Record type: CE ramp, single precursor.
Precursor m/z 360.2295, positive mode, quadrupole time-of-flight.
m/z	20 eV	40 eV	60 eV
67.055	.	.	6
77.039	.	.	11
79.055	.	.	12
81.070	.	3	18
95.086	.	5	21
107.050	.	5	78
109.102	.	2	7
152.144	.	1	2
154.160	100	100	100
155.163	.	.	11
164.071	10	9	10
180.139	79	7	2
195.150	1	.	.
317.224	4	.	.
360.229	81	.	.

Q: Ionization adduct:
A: [M+H]+
Q: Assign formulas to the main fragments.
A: 180.139 C11H18NO+; 164.071 C9H10NO2+; 154.160 C10H20N+; 107.050 C7H7O+; 95.086 C7H11+; 81.070 C6H9+; 79.055 C6H7+; 77.039 C6H5+
Q: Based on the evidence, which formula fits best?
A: C20H29N3O3
Q: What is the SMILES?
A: NC(=O)COc1cccc(CNC(=O)N2CCC(C3CCCC3)CC2)c1
Q: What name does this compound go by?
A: N-{[3-(carbamoylmethoxy)phenyl]methyl}-4-cyclopentylpiperidine-1-carboxamide
